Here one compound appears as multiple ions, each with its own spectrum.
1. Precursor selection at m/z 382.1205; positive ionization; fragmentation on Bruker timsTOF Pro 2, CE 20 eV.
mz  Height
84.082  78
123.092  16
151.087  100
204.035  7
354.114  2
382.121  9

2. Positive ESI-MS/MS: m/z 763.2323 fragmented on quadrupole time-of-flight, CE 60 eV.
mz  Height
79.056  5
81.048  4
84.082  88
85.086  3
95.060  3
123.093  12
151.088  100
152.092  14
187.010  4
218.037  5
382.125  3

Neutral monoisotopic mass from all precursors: 381.1132 from 382.1205 as [M+H]+; 381.1125 from 763.2323 as [2M+H]+.
What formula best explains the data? C17H21Cl2N5O. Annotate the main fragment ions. from the [2M+H]+ precursor, 84.082 C5H10N+. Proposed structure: CC(Cc1c(Cl)cccc1Cl)NC(=O)c1cn(CC2CCCN2)nn1.
